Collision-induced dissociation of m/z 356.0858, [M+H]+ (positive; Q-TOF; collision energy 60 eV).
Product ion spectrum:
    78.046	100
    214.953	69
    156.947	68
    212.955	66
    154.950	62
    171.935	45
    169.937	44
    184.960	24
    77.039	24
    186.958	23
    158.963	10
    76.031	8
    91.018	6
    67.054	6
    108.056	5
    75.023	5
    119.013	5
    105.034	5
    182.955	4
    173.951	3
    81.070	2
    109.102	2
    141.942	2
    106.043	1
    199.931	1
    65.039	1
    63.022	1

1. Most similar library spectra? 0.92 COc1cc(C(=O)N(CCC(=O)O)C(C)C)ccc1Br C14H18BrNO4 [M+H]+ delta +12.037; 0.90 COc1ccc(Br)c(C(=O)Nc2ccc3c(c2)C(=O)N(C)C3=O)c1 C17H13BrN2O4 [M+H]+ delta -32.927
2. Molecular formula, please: C16H22BrNO3
3. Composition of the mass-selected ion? C16H23BrNO3+
4. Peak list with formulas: 212.955 C8H6BrO2+, 184.960 C7H6BrO+, 169.937 C6H3BrO+, 154.950 C6H4Br+, 78.046 C6H6+, 77.039 C6H5+, 76.031 C6H4+, 67.054 C5H7+
5. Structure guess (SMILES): COc1ccc(C(=O)NCC(O)C2CCCCC2)cc1Br
6. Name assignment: 3-bromo-N-(2-cyclohexyl-2-hydroxyethyl)-4-methoxybenzamide
